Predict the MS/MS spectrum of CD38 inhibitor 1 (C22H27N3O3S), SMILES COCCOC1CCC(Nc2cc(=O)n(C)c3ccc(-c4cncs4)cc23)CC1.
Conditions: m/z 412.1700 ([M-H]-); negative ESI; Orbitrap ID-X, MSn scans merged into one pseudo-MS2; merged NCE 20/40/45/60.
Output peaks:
412.168[100] C22H26N3O3S-;336.116[9];282.070[77] C15H12N3OS-;280.054[4] C15H10N3OS-;267.046[13];266.038[5] C14H8N3OS-;256.054[61] C13H10N3OS-;255.059[9] C14H11N2OS-;240.035[5] C13H8N2OS-;214.044[16] C11H8N3S-;41.003[9] C2HO-
